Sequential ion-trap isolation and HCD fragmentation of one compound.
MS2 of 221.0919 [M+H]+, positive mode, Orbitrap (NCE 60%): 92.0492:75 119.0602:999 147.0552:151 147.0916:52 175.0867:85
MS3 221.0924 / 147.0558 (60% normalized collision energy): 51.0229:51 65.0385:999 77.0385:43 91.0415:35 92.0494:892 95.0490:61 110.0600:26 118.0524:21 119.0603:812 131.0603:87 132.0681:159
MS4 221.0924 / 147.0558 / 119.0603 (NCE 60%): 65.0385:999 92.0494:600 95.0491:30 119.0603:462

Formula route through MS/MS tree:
C11H13N2O3+, minus C3H6O2 gives C8H7N2O+, minus CO gives C7H7N2+
Best-fit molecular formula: C11H12N2O3. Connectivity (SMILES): CCn1c(=O)n(CC(=O)O)c2ccccc21.
